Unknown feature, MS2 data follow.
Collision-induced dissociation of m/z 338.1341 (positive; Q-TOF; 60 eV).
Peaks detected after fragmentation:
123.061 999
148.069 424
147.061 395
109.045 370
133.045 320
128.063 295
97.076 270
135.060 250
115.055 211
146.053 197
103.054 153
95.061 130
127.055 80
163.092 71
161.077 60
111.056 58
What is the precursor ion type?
[M+H]+
Which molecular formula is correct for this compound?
C16H20FN3O2S
Which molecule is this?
5-{[2-(4-fluoro-2-methylphenyl)pyrrolidin-1-yl]sulfonyl}-1,4-dimethyl-1H-pyrazole
Annotated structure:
Cc1cc(F)ccc1C1CCCN1S(=O)(=O)c1c(C)cnn1C
